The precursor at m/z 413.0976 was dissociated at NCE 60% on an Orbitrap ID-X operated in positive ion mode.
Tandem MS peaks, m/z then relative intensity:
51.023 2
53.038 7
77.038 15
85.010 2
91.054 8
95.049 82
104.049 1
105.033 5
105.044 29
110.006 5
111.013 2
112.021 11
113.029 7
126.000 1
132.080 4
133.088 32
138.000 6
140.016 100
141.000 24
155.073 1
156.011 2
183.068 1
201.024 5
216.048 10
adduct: [M+H]+
neutral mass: 412.0915
precursor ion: C21H21N2O3S2+
fragments: 141.000 C6H5O2S+; 140.016 C6H6NOS+; 133.088 C9H11N+
diagnostic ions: 91.054 = benzyl/tropylium; 77.038 = phenyl
formula: C21H20N2O3S2
rdbe: 13
groups: amide, sulfonamide, benzene ring, thiophene
smiles: CN(c1ccsc1C(=O)Nc1ccc2c(c1)CCC2)S(=O)(=O)c1ccccc1
